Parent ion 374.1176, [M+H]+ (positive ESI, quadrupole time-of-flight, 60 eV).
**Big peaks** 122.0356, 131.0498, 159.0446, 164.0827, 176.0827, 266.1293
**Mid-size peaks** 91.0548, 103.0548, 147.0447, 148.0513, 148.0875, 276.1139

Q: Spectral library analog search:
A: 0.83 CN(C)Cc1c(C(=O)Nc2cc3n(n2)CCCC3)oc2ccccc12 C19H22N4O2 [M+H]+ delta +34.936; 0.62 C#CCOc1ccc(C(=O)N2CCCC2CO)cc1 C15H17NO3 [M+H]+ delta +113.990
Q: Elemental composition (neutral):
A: C18H19N3O4S
Q: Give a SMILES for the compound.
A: CS(=O)(=O)Cc1c(C(=O)Nc2cc3n(n2)CCCC3)oc2ccccc12
